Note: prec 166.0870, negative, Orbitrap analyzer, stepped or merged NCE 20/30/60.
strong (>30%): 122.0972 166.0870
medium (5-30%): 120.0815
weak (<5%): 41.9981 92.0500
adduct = [M-H]-
formula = C9H13NO2
smiles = N#CC1CCCC(CC(=O)O)C1
name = 2-(3-CYANOCYCLOHEXYL)ACETIC ACID
